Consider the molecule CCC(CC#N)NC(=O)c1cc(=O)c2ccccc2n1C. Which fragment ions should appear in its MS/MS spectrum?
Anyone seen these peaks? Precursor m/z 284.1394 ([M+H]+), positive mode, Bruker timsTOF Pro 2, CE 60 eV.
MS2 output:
mz,relative abundance,Annotation
77.039,29,C6H5+
89.039,29,
91.055,21,
103.054,12,
104.049,9,
115.054,10,
116.050,30,C8H6N+
117.058,50,C8H7N+
130.066,100,C9H8N+
131.050,16,
144.045,72,C9H6NO+
146.059,13,C9H8NO+
158.060,32,C10H8NO+
159.068,54,C10H9NO+
160.076,55,C10H10NO+
171.057,14,C10H7N2O+
